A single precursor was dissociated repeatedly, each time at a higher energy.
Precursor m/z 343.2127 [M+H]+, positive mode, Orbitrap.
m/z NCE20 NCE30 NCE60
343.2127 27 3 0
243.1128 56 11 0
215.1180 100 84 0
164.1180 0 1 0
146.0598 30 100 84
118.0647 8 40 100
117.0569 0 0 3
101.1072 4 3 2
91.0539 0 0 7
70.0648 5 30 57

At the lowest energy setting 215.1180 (C13H15N2O+) is the base peak; at the highest, 118.0647 (C8H8N+) is.
{"fragments": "243.1128 C14H15N2O2+; 215.1180 C13H15N2O+; 146.0598 C9H8NO+; 118.0647 C8H8N+; 70.0648 C4H8N+", "formula": "C19H26N4O2", "smiles": "CN1CCN(C(=O)C2CCCN2C(=O)C2CC2c2ccncc2)CC1"}
